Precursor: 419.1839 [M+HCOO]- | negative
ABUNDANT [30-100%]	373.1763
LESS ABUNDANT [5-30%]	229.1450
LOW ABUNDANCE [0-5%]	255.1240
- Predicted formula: C21H22N6O
- What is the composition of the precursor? C22H23N6O3-
- Molecule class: Benzene and substituted derivatives / N-phenylureas
- Molecular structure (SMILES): CN1CCC(NC(=O)Nc2ccc(C#N)cc2)CC1c1nc2ccccc2[nH]1
- Give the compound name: Glasdegib
- Instrument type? Orbitrap ID-X
- Energy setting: NCE 15
